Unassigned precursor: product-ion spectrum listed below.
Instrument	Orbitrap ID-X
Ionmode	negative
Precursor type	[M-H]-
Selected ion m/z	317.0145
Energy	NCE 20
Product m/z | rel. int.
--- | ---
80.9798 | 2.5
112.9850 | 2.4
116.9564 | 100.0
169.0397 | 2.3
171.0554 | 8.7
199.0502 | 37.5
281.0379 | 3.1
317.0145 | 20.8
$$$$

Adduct [M-H]- -> M = 317.0145 + 1.0073 = 318.0218 Da
Accurate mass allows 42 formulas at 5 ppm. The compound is C15H11ClN2O2S (-3.8 ppm, 11 rings plus double bonds).
Diagnostic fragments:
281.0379 C15H9N2O2S-, loss of hydrogen chloride (ClH)
199.0502 C11H7N2O2-, loss of C4H3ClS
171.0554 C10H7N2O-, loss of C5H3ClOS
116.9564 C4H2ClS-, loss of C11H8N2O2
Structural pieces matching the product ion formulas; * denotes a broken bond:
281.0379 *c1ccc(C(=O)NCc2cncc(-c3ccoc3)c2)s1
199.0502 *C(=O)NCc1cncc(-c2ccoc2)c1
171.0554 *NCc1cncc(-c2ccoc2)c1
116.9564 *c1ccc(Cl)s1
In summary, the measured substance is O=C(NCc1cncc(-c2ccoc2)c1)c1ccc(Cl)s1, of composition C15H11ClN2O2S.
